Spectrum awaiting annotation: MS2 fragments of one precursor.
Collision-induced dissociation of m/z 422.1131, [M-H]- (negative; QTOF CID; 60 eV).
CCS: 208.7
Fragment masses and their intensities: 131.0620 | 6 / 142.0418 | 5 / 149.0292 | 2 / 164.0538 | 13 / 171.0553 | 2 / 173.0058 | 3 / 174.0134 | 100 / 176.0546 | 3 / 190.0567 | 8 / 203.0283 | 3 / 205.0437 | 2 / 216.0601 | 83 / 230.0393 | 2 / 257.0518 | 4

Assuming [M-H]-, subtracting the adduct gives 422.1131 + 1.0073 = 423.1204 Da for the neutral.
Formula: C21H21N5OS2, +3.8 ppm, RDBE 14 (one of 204 candidates at 10 ppm).
Formulas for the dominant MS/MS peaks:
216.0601 C11H10N3S-, loss of C10H10N2OS
190.0567 C10H10N2S-, loss of C11H10N3OS
174.0134 C8H4N3S-, loss of C13H16N2OS
131.0620 C8H7N2-, loss of C13H13N3OS2
Structural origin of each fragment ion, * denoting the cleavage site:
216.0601 *c1nc(N)c2c3c(sc2n1)CC(C)CC3
So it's Cc1cccc2nc(CSc3nc(N)c4c5c(sc4n3)CC(C)CC5)cc(=O)n12, which fits C21H21N5OS2.
